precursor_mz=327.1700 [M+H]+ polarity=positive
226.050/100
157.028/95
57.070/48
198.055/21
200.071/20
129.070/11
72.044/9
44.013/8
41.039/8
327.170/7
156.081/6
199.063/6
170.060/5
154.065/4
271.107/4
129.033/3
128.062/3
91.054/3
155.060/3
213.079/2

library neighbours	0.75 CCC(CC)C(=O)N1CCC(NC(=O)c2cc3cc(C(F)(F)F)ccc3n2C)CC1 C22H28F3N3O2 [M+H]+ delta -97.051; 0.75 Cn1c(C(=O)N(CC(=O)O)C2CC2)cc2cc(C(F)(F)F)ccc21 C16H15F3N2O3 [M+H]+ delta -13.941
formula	C19H22N2O3
smiles	N(CC)(CCCC)C(=O)c1cc2c(=O)oc3ccccc3c2n1C
name	N-BUTYL-N-ETHYL-1-METHYL-4-OXO-1H,4H-CHROMENO[4,3-B]PYRROLE-2-CARBOXAMIDE
instrument	Orbitrap ID-X
collision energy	NCE 60%
